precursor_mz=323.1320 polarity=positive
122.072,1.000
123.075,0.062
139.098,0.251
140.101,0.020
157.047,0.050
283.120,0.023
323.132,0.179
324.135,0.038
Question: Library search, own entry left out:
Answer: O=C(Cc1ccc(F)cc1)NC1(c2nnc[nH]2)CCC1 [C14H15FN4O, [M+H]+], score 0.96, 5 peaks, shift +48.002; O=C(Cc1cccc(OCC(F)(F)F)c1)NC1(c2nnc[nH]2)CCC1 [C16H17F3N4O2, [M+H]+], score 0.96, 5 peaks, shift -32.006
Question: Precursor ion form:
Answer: [M+H]+
Question: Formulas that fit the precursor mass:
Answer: C9H22Cl2F2N6 (-1.2 ppm), C15H16F2N4O2 (+1.8 ppm), C12H23ClN4O2S (+5.3 ppm), C8H21F3N6S2 (+8.1 ppm), C21H14N4 (+8.9 ppm); 50 CHNOPSFCl formulas within 10 ppm
Question: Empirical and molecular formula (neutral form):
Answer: C15H16F2N4O2
Question: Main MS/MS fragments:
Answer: 157.047 C8H7F2O+; 139.098 C6H11N4+
Question: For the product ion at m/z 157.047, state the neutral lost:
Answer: C7H10N4O
Question: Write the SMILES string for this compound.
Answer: O=C(Cc1ccccc1OC(F)F)NC1(c2nnc[nH]2)CCC1
Question: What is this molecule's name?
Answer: 2-[2-(difluoromethoxy)phenyl]-N-[1-(4H-1,2,4-triazol-3-yl)cyclobutyl]acetamide
Question: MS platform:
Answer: Bruker timsTOF Pro 2
Question: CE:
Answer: 20 eV
Question: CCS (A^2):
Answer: 169.1
